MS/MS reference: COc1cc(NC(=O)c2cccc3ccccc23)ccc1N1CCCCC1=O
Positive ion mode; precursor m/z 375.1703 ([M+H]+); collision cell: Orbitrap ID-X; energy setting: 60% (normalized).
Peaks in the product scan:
strong (>30%): 155.0487
medium (5-30%): 145.0644 155.0607
